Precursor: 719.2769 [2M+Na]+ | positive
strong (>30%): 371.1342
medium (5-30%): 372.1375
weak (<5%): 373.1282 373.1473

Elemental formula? C17H16N8O. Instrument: Bruker timsTOF Pro 2. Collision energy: 20 eV. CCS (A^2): 244.1.
